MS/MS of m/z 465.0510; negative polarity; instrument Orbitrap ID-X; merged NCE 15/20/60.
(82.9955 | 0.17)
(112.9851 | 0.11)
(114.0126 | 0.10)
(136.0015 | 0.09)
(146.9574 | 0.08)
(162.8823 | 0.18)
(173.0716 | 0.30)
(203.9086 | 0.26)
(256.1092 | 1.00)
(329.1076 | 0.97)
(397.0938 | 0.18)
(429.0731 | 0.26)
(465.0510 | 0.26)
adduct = [M+Cl]-
formula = C21H19FN2O3S2
precursor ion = C21H19ClFN2O3S2-
groups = amide, aniline nitrogen, sulfonamide, benzene ring, thiophene, aryl fluoride
smiles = O=C(Cc1ccc(F)cc1)Nc1ccc2c(c1)N(S(=O)(=O)c1cccs1)CCC2
